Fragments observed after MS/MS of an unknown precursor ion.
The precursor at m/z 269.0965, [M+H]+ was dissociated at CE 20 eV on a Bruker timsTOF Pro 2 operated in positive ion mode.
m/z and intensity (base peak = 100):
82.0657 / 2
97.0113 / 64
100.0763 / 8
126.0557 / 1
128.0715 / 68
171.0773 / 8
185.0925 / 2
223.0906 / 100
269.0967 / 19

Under [M+H]+, neutral M equals 269.0965 - 1.0073 = 268.0892 Da.
10 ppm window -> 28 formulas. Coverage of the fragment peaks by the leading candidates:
C7H11F3N6O2 -1.2 ppm, 75%
C12H16N2O3S +4.0 ppm, 100%
C9H14F2N2O5 +8.0 ppm, 75%
Best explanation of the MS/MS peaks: C12H16N2O3S (+4.0 ppm, RDBE 6).
Annotated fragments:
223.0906 C11H15N2OS+, loss of formic acid (or H2O + CO) (CH2O2)
171.0773 C7H11N2O3+, loss of C5H6S
128.0715 C6H10NO2+, loss of C6H7NOS
100.0763 C5H10NO+, loss of C7H7NO2S
97.0113 C5H5S+, loss of C7H12N2O3
Product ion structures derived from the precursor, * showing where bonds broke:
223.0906 *C1CCCN1CC(=O)NCc1cccs1
171.0773 *NC(=O)CN1CCCC1C(=O)O
128.0715 *CN1CCCC1C(=O)O
100.0763 *C(=O)C1CCCN1*
Spectrum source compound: O=C(CN1CCCC1C(=O)O)NCc1cccs1, C12H16N2O3S.
